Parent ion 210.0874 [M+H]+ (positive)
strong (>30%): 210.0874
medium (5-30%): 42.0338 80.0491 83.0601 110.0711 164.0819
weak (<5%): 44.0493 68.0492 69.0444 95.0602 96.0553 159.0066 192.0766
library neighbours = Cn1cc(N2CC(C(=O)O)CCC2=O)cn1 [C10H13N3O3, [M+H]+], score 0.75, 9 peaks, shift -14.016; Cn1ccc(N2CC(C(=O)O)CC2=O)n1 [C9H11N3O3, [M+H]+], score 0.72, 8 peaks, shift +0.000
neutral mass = 209.0800
candidate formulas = C9H11N3O3 (+0.4 ppm), C7H13F2N3S (+1.4 ppm)
formula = C9H11N3O3
fragments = 164.0819 C8H10N3O+; 110.0711 C5H8N3+; 42.0338 C2H4N+
smiles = Cn1cc(N2CC(C(=O)O)CC2=O)cn1
instrument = Orbitrap ID-X, MSn scans merged into one pseudo-MS2
collision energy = merged NCE 15/20/30/40/60
